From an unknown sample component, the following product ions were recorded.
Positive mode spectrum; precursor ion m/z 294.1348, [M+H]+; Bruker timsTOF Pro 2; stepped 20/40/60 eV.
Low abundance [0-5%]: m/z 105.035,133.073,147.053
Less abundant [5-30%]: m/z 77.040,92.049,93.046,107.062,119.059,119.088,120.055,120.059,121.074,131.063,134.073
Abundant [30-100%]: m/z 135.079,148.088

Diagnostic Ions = 77.040 = phenyl
Formula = C16H15N5O
Rdbe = 12
Groups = tertiary amine, benzene ring, pyrimidine
Smiles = c1ccc(-c2nnc(CN3CCc4cncnc4C3)o2)cc1
Name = 2-phenyl-5-({5H,6H,7H,8H-pyrido[3,4-d]pyrimidin-7-yl}methyl)-1,3,4-oxadiazole
